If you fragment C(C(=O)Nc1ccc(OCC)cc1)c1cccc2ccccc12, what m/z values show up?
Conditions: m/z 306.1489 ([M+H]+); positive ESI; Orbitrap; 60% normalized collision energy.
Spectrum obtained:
tall, > 30 % at m/z 141.0695 [C11H9+].
medium, 5–30 % at m/z 110.0596 [C6H8NO+] 108.0439 [C6H6NO+] 128.0616 [C10H8+] 138.0909 [C8H12NO+] 143.0851 [C11H11+].
short, ≤ 5 % at m/z 136.0753 [C8H10NO+] 115.0539.
